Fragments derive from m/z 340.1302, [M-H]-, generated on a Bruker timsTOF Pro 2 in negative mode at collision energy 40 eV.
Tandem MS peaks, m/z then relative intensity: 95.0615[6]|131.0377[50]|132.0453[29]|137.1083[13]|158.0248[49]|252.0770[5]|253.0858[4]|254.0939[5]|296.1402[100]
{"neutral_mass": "341.1376", "formula": "C18H19N3O4", "groups": "carboxylic acid; amide; benzene ring; furan; pyrazole", "smiles": "CCCn1nc(C)c(C(=O)Nc2ccc3oc(C(=O)O)cc3c2)c1C"}
